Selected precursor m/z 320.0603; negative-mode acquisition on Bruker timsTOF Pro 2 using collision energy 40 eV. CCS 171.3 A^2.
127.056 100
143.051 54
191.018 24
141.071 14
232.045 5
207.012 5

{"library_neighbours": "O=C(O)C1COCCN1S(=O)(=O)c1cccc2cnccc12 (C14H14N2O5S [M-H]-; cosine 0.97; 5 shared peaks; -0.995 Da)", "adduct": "[M-H]-", "neutral_mass": "321.0671", "formula": "C15H15NO5S", "precursor_ion": "C15H14NO5S-", "smiles": "c1ccc2ccccc2c1S(=O)(=O)N1CCOCC1C(=O)O"}
